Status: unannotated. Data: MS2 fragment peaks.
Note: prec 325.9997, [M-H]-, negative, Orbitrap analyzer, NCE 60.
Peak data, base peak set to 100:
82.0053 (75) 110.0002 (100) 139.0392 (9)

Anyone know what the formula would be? C14H11Cl2NO4
Substructures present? amide, benzene ring, aryl chloride
What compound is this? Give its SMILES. CCOc1coc(C(=O)Nc2ccc(Cl)c(Cl)c2)cc1=O
